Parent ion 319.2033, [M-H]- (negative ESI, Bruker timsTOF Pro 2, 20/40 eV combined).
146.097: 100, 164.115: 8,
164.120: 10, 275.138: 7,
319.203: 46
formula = C18H28N2O3
precursor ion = C18H27N2O3-
fragments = 275.138 C15H19N2O3-, 146.097 C10H12N-
smiles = C(CO)N(Cc1ccc(C)cc1)C(=O)NC1CC(C)OC(C)C1
